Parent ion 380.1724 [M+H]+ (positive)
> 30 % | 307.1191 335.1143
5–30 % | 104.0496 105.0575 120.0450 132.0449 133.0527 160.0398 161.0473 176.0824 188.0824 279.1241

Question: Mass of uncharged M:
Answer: 379.1644
Question: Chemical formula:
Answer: C20H21N5O3
Question: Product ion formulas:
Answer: 335.1143 C18H15N4O3+, 307.1191 C17H15N4O2+, 279.1241 C16H15N4O+, 188.0824 C10H10N3O+, 176.0824 C9H10N3O+, 160.0398 C9H6NO2+, 132.0449 C8H6NO+, 105.0575 C7H7N+
Question: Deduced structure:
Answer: c1(-c2ccc(OCC(=O)Nc3cccc(C(=O)NCC)c3)cc2)ncnn1C
Question: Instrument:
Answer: Bruker timsTOF Pro 2
Question: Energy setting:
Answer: 40 eV
Question: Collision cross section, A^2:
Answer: 186.6
